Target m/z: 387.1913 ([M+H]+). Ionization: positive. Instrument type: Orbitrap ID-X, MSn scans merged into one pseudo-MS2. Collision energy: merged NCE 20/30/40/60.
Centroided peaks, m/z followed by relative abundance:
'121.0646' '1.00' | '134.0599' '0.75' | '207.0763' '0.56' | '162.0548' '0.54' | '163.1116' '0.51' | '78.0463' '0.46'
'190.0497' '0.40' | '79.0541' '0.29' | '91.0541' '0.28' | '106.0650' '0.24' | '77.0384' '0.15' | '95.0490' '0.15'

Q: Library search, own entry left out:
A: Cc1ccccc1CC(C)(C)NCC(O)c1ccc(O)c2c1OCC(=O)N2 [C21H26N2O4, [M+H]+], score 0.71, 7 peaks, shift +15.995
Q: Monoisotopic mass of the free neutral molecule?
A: 386.1842
Q: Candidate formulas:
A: C21H26N2O5 (-0.4 ppm), C13H28ClFN6O4 (-1.1 ppm), C17H30F3O4P (+1.7 ppm), C22H30N2S2 (-2.6 ppm), C14H23F5N6O (-3.4 ppm); 41 CHNOPSFCl formulas within 5 ppm
Q: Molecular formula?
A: C21H26N2O5
Q: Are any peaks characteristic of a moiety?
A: 121.0646 = methoxybenzyl, 91.0541 = benzyl/tropylium, 77.0384 = phenyl
Q: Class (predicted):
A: Benzoxazinones
Q: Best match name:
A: Olodaterol
Q: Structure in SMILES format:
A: COc1ccc(CC(C)(C)NCC(O)c2cc(O)cc3c2OCC(=O)N3)cc1
